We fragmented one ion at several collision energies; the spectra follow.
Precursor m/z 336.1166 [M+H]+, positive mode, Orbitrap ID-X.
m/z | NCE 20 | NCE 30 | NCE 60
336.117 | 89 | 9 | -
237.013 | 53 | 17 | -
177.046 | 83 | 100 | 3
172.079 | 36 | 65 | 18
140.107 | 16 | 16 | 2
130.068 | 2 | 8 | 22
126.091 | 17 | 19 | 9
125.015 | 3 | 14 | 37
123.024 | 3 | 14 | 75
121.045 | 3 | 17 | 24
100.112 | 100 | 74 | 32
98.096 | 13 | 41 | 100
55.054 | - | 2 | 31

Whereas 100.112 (C6H14N+) is the most intense fragment under gentle conditions, 98.096 (C6H12N+) prevails under harsh ones.
Which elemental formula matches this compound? C16H18FN3O2S. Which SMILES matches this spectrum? CC1CCCCN1C(=O)CSc1nnc(-c2ccc(F)cc2)o1.
